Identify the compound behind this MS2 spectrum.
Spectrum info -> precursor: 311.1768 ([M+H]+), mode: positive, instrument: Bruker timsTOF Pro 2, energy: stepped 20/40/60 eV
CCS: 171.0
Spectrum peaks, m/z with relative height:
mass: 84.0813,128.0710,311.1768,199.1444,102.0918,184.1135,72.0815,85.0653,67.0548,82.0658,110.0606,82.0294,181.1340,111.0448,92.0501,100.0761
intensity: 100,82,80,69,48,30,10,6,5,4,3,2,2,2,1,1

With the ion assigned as [M+H]+, the free molecule has mass 311.1768 - 1.0073 = 310.1695.
Mass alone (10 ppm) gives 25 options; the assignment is C16H23FN2O3, error +0.8 ppm, RDBE 6.
Interpretation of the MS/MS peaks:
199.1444 C10H19N2O2+, loss of C6H5FO
184.1135 C10H15FNO+, loss of C6H9NO2
128.0710 C6H10NO2+, loss of C10H14FNO
102.0918 C5H12NO+, loss of C11H12FNO2
85.0653 C5H9O+, loss of C11H15FN2O2
84.0813 C5H10N+, loss of C11H14FNO3; tetrahydropyridinium (piperidine type)
82.0658 C5H8N+, loss of C11H16FNO3
72.0815 C4H10N+, loss of C12H14FNO3
67.0548 C5H7+, loss of C11H17FN2O3
Structural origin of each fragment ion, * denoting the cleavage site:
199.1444 *C(CC)CNC(=O)N1CCCC(O)C1
184.1135 *NCC(CC)Oc1ccccc1F
128.0710 *C(=O)N1CCCC(O)C1
102.0918 *N1CCCC(O)C1
The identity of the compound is CCC(CNC(=O)N1CCCC(O)C1)Oc1ccccc1F, formula C16H23FN2O3.
Some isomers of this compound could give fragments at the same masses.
